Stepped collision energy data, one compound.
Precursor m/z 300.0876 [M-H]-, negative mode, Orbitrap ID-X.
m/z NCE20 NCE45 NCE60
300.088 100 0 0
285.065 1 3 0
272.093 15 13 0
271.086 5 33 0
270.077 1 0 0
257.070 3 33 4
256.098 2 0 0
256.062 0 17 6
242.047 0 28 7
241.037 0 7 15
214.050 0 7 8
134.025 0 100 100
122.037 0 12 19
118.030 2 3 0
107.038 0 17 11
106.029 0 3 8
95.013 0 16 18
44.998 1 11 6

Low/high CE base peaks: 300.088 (C16H14NO5-) / 134.025 (C7H4NO2-).
State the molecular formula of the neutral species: C16H15NO5
Give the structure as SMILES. COc1cc(OC)cc(C(=O)Nc2ccc3c(c2)OCO3)c1
